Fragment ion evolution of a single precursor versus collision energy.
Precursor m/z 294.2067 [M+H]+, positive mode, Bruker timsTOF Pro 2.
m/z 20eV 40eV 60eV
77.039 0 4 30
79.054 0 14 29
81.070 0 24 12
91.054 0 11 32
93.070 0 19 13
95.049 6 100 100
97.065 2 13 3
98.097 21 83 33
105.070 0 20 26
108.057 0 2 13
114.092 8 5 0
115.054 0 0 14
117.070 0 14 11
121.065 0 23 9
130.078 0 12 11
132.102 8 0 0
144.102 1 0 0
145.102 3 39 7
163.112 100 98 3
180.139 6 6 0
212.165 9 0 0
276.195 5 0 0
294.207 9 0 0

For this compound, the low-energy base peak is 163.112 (C11H15O+) and the high-energy base peak is 95.049 (C6H7O+).
Assign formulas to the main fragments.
163.112 C11H15O+; 145.102 C11H13+; 130.078 C10H10+; 121.065 C8H9O+; 117.070 C9H9+; 115.054 C9H7+; 108.057 C7H8O+; 105.070 C8H9+
Write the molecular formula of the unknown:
C17H27NO3
Structure, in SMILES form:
C(C(=O)N1CCC(C)CC1c1ccc(C)o1)C(O)C(C)C
